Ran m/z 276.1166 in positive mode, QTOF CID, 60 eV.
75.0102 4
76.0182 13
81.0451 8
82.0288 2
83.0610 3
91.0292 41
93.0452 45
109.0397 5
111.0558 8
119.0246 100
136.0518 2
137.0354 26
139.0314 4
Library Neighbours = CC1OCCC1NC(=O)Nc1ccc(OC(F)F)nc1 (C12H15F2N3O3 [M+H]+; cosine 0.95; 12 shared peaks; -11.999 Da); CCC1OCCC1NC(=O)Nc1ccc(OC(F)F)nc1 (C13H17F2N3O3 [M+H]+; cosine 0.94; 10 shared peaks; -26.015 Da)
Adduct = [M+H]+
Neutral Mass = 275.1081
Candidate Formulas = C9H20F2NO4P (-1.7 ppm), C11H15F2N3O3 (+4.3 ppm), C11H15F6N (-5.6 ppm), C19H14FN (-6.2 ppm), C10H17N3O6 (-8.8 ppm); 24 CHNOPSFCl formulas within 10 ppm
Formula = C11H15F2N3O3
Precursor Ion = C11H16F2N3O3+
Fragments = 93.0452 C5H5N2+; 91.0292 C5H3N2+; 76.0182 C5H2N+
Smiles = CC(C)(CO)NC(=O)Nc1ccc(OC(F)F)nc1
Name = 1-[6-(difluoromethoxy)pyridin-3-yl]-3-(1-hydroxy-2-methylpropan-2-yl)urea
